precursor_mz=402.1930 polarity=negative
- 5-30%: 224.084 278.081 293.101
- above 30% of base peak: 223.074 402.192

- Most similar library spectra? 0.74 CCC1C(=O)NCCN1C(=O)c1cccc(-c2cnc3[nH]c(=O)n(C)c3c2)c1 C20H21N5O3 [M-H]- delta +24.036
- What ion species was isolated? [M-H]-
- Anyone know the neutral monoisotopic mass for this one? 403.2008
- Formula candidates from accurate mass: C17H32F3NO4S (-0.3 ppm), C14H31ClFN5O5 (+1.2 ppm), C23H25N5O2 (-1.4 ppm), C13H34N5O5PS (-3.8 ppm), C17H33Cl2F2N3O (+8.4 ppm); 79 CHNOPSFCl formulas within 10 ppm
- Proposed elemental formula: C23H25N5O2
- Putative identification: N-[4-(1-methyl-1H-pyrrol-2-yl)butan-2-yl]-3-{1-methyl-2-oxo-1H,2H,3H-imidazo[4,5-b]pyridin-6-yl}benzamide
- Structure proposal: CC(CCc1cccn1C)NC(=O)c1cccc(-c2cnc3[nH]c(=O)n(C)c3c2)c1
- MS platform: Bruker timsTOF Pro 2
- Which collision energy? stepped 20/40/60 eV
- Collision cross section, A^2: 211.2
